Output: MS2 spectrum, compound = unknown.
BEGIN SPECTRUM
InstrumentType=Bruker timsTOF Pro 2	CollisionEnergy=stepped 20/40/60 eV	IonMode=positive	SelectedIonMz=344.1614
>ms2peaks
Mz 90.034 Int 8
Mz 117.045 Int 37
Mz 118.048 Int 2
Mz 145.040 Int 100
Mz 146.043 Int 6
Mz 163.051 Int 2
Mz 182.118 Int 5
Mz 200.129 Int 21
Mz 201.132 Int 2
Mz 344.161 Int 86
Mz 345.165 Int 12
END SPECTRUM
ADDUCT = [M+H]+
FRAGMENTS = 200.129 C10H18NO3+, 182.118 C10H16NO2+, 145.040 C8H5N2O+, 117.045 C7H5N2+, 90.034 C6H4N+
FORMULA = C18H21N3O4
SMILES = OC(=O)C1CCOC1C1CCN(C(=O)c2cc3cccnc3[nH]2)CC1
NAME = rac-(2R,3S)-2-(1-{1H-pyrrolo[2,3-b]pyridine-2-carbonyl}piperidin-4-yl)oxolane-3-carboxylic acid
